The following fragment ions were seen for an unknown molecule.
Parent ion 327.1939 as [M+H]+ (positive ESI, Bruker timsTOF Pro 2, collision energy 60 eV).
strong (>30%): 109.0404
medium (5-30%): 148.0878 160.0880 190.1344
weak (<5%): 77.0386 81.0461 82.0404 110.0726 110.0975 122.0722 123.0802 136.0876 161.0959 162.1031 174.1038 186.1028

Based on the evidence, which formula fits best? C17H22N6O
Which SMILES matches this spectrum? Cc1cc(C(=O)N2CC(c3nc(C4CC4)n[nH]3)C(C3CC3)C2)[nH]n1
